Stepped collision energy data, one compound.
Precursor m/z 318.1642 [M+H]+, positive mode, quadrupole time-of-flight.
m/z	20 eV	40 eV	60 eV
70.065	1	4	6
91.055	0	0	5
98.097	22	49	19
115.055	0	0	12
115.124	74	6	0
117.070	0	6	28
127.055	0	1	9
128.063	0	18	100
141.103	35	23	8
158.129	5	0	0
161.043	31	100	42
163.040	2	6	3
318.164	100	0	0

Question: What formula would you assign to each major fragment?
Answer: 161.043 C10H9S+, 141.103 C7H13N2O+, 115.124 C6H15N2+, 98.097 C6H12N+
Question: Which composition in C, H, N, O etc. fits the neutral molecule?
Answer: C17H23N3OS
Question: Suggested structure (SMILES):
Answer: CC(NC(=O)NC1CCN(C)CC1)c1csc2ccccc12
